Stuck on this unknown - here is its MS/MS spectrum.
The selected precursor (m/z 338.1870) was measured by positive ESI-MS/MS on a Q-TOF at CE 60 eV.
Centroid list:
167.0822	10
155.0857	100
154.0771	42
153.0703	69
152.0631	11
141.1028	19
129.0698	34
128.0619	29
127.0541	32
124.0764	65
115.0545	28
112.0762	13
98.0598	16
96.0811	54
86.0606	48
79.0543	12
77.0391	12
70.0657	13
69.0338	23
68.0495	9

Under [M+H]+, neutral M equals 338.1870 - 1.0073 = 337.1797 Da.
Exam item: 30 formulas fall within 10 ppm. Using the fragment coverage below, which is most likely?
C17H24FN3O3 -1.3 ppm, 89%
C20H23N3O2 +2.1 ppm, 100%
C10H21F2N9O2 +3.3 ppm, 96%
C13H20FN9O +6.6 ppm, 100%
C17H27N3O2S -7.9 ppm, 87%
Tied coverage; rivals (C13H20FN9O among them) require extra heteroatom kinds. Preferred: C20H23N3O2, +2.1 ppm, RDBE 11.
Breaking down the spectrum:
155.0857 C12H11+, loss of C8H13N3O2
154.0771 C12H10+, loss of C8H14N3O2
153.0703 C12H9+, loss of C8H15N3O2
129.0698 C10H9+, loss of C10H15N3O2
124.0764 C7H10NO+, loss of C13H14N2O
96.0811 C6H10N+, loss of C14H14N2O2
86.0606 C4H8NO+, loss of C16H16N2O
Cleavage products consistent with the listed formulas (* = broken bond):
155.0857 *CCc1cccc2ccccc12
154.0771 *CCc1cccc2ccccc12
153.0703 *CCc1cccc2ccccc12
129.0698 *c1cccc2ccccc12
Candidate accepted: O=C(NCCc1cccc2ccccc12)N1CC(N2CCCC2=O)C1, C20H23N3O2.
